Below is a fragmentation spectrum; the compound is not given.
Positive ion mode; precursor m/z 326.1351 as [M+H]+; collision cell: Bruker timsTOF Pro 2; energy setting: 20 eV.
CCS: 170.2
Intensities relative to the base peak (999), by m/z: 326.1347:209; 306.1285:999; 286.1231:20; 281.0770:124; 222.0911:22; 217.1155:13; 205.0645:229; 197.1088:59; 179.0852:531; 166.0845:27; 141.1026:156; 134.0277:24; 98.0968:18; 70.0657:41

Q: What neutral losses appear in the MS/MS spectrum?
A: FH (hydrogen fluoride) to 306.1285
Q: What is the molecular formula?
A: C12H21F2N3O3S
Q: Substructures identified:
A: sulfonamide; urea; pyrrolidine
Q: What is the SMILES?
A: CCNS(=O)(=O)C1CCN(C(=O)NCC2(C(F)F)CC2)C1
